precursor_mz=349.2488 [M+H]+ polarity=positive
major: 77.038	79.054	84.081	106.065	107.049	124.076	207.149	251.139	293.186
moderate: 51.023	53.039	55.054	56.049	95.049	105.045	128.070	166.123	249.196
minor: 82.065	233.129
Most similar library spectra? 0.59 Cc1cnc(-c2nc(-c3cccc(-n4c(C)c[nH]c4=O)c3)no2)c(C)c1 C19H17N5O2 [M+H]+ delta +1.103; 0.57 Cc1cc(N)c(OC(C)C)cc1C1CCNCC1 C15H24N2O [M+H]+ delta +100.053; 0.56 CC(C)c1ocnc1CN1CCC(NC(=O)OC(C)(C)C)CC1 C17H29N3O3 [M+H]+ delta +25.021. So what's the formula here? C20H32N2O3. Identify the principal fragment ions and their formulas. 293.186 C16H25N2O3+, 251.139 C13H19N2O3+, 124.076 C7H10NO+, 84.081 C5H10N+, 77.038 C6H5+. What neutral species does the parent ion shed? C4H8 (butene) to 293.186. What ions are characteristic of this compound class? 84.081 = tetrahydropyridinium (piperidine type), 77.038 = phenyl. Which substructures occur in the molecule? aniline nitrogen, carbamate, benzene ring, piperidine. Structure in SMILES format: C(=O)(OC(C)(C)C)N1CCC(c2cc(OC(C)C)c(N)cc2C)CC1. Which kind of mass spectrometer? Orbitrap ID-X, MSn scans merged into one pseudo-MS2. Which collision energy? stepped or merged NCE 20/30/40/60.
